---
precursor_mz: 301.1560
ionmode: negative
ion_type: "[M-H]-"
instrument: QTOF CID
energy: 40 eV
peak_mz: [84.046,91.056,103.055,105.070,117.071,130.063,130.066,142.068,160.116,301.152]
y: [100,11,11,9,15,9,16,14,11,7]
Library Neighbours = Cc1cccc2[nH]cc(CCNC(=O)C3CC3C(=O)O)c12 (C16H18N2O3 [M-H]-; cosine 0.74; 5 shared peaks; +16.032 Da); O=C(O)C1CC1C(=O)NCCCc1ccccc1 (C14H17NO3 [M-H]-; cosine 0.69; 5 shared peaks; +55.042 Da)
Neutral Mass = 302.1630
Candidate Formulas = C8H24FN6O3P (+0.4 ppm), C17H22N2O3 (+0.8 ppm), C14H23FN2O4 (-3.0 ppm), C12H22F4N2O2 (+5.1 ppm), C17H25ClF2 (+6.6 ppm); 21 CHNOPSFCl formulas within 10 ppm
Formula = C17H22N2O3
Fragments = 142.068 C10H8N-; 130.066 C9H8N-; 117.071 C9H9-; 91.056 C7H7-; 84.046 C4H6NO-
Smiles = O=C(O)C1CC1C(=O)NCCCN1CCc2ccccc2C1
Name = 2-{[3-(1,2,3,4-tetrahydroisoquinolin-2-yl)propyl]carbamoyl}cyclopropane-1-carboxylic acid
